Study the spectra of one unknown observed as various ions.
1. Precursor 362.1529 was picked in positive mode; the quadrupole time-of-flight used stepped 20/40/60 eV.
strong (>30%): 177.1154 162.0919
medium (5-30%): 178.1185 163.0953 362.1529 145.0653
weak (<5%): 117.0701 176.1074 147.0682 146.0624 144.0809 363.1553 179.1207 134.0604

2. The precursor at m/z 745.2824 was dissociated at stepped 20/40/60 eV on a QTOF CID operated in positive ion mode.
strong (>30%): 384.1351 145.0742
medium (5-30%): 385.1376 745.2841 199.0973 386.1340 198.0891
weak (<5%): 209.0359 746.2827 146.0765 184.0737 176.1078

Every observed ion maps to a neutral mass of 361.1456 from 362.1529 as [M+H]+; 361.1466 from 745.2824 as [2M+Na]+.
FORMULA: C18H23N3O3S
FRAGMENTS: from the [M+H]+ precursor, 177.1154 C11H15NO+; 176.1074 C11H14NO+; 162.0919 C10H12NO+; 145.0653 C10H9O+; 117.0701 C9H9+
SMILES: COc1ccc(C)c2c1N(S(=O)(=O)c1cn3c(n1)CCCC3)CCC2
